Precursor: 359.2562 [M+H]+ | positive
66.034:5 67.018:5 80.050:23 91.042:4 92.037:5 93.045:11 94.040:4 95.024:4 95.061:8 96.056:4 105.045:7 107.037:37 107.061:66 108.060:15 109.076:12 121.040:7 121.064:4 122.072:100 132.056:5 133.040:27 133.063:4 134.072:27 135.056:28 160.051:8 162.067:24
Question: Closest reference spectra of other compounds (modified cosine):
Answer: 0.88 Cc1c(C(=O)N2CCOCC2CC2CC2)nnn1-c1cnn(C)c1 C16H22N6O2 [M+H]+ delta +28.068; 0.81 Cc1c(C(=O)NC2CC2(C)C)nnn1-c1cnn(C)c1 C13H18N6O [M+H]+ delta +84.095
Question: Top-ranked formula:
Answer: C19H30N6O
Question: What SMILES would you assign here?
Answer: Cc1c(C(=O)N2CCC(CC(C)(C)C)C2(C)C)nnn1-c1cnn(C)c1
Question: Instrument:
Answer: Bruker timsTOF Pro 2
Question: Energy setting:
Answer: 60 eV
Question: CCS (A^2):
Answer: 197.2
